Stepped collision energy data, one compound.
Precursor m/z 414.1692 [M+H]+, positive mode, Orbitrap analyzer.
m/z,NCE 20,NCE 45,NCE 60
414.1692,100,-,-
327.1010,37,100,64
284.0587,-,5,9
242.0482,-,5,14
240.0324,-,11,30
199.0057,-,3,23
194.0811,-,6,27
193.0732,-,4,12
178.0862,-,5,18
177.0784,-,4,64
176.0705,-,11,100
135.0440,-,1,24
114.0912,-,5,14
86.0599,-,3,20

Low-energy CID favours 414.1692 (C18H28N3O6S+), whereas high-energy CID favours 176.0705 (C10H10NO2+).
formula: C18H27N3O6S
smiles: COc1ccc(S(=O)(=O)N2CCOCC2)cc1C(=O)NCCN1CCOCC1
name: 2-methoxy-N-[2-(4-morpholinyl)ethyl]-5-(4-morpholinylsulfonyl)benzamide
